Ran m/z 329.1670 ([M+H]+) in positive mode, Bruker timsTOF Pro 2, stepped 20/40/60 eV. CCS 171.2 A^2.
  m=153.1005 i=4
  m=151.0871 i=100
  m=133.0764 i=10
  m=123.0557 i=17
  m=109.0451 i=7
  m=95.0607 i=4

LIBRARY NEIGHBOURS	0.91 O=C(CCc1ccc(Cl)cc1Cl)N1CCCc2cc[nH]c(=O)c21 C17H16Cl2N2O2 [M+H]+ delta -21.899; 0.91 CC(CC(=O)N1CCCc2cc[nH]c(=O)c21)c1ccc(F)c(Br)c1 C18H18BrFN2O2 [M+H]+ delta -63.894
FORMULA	C19H21FN2O2
PRECURSOR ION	C19H22FN2O2+
SMILES	CC(CC(=O)N1CCCc2cc[nH]c(=O)c21)Cc1cccc(F)c1
